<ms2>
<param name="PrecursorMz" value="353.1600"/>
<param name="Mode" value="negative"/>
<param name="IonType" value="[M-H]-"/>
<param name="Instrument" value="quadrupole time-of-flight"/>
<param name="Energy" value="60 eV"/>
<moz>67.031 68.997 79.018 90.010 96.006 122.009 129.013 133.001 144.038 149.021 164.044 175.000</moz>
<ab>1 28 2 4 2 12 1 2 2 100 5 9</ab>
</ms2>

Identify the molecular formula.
C17H21F3N4O
Suggested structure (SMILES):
CC(C)Cc1ccccc1CNC(=O)Nc1cn(C)nc1C(F)(F)F
